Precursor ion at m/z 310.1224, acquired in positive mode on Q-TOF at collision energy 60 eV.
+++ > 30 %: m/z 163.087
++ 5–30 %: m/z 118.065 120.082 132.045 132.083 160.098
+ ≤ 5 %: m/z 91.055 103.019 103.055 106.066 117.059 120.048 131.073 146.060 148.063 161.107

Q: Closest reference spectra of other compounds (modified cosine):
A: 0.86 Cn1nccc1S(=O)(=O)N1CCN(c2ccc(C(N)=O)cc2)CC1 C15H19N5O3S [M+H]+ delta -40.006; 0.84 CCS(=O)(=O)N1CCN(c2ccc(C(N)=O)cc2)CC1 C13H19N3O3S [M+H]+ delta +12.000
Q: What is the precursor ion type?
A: [M+H]+
Q: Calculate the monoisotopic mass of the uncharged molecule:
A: 309.1147
Q: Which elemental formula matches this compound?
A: C14H19N3O3S
Q: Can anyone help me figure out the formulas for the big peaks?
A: 163.087 C9H11N2O+; 132.083 C6H14NS+; 132.045 C8H6NO+; 120.082 C8H10N+; 118.065 C8H8N+
Q: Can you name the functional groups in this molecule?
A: amide; aniline nitrogen; sulfonamide; benzene ring; piperazine
Q: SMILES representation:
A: NC(=O)c1ccc(N2CCN(S(=O)(=O)C3CC3)CC2)cc1
